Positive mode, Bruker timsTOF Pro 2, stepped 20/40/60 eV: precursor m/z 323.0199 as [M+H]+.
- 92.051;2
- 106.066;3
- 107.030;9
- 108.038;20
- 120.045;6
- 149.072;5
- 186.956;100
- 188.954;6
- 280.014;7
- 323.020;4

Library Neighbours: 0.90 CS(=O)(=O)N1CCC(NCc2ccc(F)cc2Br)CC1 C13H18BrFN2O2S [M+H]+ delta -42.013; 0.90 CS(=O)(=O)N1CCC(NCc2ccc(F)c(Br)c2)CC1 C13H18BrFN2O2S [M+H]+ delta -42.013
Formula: C14H12BrFN2O
Precursor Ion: C14H13BrFN2O+
Smiles: c1(CNc2cccc(C(N)=O)c2)c(F)cccc1Br
